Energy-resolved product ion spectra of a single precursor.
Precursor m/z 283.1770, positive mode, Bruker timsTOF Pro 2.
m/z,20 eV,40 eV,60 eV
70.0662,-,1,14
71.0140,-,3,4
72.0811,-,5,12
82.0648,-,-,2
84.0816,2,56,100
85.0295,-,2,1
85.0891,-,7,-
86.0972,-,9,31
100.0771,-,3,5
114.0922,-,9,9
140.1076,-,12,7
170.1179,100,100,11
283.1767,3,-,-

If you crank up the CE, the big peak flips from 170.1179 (C9H16NO2+) to 84.0816 (C5H10N+).
Anyone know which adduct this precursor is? [M+H]+. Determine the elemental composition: C13H22N4O3. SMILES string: CC1CN(Cc2nc(N(C)C)no2)CC2(CCOC2)O1.
